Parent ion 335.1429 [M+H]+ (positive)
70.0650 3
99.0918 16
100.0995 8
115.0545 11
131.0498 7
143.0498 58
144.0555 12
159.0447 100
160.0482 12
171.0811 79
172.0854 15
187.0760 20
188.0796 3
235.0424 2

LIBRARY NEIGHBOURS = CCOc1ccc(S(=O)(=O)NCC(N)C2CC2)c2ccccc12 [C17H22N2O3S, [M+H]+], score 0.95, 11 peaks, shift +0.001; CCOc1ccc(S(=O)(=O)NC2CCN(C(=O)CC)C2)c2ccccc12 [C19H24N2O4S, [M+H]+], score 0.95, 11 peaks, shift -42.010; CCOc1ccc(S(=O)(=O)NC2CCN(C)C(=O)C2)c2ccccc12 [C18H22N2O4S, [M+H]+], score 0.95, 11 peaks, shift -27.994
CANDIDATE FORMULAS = C17H22N2O3S (+1.5 ppm), C14H23FN2O4S (-1.9 ppm), C16H24ClFO4 (+2.7 ppm); 61 CHNOPSFCl formulas within 10 ppm
FORMULA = C17H22N2O3S
SMILES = c12ccccc1c(OCC)ccc2S(=O)(=O)N1CCN(C)CC1
INSTRUMENT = Bruker timsTOF Pro 2
COLLISION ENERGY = 40 eV
CCS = 179.9
